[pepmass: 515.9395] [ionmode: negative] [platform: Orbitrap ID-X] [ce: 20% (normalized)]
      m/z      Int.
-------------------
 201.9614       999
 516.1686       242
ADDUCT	[M+Cl]-
FORMULA	C18H14BrCl2N5O2
PRECURSOR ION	C18H14BrCl3N5O2-
CLASS	Organoheterocyclic compounds > Pyridines and derivatives > Pyrazolylpyridines
SMILES	CNC(=O)c1cc(Cl)cc(C)c1NC(=O)c1cc(Br)nn1-c1ncccc1Cl
NAME	Chlorantraniliprole
